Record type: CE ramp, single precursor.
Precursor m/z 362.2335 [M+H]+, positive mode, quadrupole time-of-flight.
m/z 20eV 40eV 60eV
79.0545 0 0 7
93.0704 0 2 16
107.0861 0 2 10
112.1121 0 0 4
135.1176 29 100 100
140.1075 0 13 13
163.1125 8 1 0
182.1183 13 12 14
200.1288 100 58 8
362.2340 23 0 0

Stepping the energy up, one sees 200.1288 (C10H18NO3+) lose its lead to 135.1176 (C10H15+).
Determine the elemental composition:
C21H31NO4
Putative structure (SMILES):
COC(=O)C1CC2C(CCC(C)N2C(=O)C2C3CC4CC(C3)CC2C4)O1
What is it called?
methyl 4-(adamantane-2-carbonyl)-5-methyl-octahydrofuro[3,2-b]pyridine-2-carboxylate
